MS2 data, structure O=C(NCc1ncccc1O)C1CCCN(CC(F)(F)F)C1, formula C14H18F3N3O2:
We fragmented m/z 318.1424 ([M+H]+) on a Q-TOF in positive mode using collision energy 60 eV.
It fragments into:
(76.056) 45 / (80.050) 241 / (82.066) 106 / (83.011) 268 / (83.074) 49 / (91.036) 55 / (92.031) 104 / (108.045) 614 / (110.022) 1000 / (112.037) 267 / (124.037) 124 / (126.053) 323 / (138.053) 812 / (151.061) 44 / (164.069) 53 / (166.084) 890
